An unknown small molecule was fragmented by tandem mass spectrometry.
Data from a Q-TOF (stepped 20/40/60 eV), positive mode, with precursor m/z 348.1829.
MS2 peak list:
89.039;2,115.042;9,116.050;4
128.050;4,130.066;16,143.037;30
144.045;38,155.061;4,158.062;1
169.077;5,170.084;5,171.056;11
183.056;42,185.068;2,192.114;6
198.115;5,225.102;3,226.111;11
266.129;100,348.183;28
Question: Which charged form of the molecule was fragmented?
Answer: [M+H]+
Question: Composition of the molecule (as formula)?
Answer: C20H21N5O
Question: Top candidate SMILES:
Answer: Cc1cnn(CC2CCCN2C(=O)c2cc3ccccc3n2CC#N)c1
